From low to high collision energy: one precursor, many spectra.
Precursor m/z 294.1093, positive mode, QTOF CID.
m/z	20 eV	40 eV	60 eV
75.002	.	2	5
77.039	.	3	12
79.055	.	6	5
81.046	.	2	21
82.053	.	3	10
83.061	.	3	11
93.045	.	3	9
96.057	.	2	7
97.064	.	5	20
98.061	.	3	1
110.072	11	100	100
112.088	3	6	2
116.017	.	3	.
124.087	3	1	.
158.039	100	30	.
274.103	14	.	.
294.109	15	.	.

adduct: [M+H]+
fragments: 274.103 C11H17FN3O2S+, 158.039 C5H8N3OS+, 83.061 C4H7N2+
formula: C11H17F2N3O2S
smiles: CN(c1ccn(C)n1)S(=O)(=O)CC1C(C)(C)C1(F)F
name: 1-(2,2-difluoro-3,3-dimethylcyclopropyl)-N-methyl-N-(1-methyl-1H-pyrazol-3-yl)methanesulfonamide
